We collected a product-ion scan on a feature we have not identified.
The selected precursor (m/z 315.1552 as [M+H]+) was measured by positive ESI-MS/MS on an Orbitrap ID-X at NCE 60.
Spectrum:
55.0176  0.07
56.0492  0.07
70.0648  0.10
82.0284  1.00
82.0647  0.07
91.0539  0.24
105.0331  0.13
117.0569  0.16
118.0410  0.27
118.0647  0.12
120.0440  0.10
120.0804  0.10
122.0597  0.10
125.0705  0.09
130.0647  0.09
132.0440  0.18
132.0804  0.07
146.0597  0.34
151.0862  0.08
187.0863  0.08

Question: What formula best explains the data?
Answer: C15H18N6O2
Question: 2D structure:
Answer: c1cc(N2CCN(C(=O)c3cnnn3C)CC2)ccc1C(N)=O
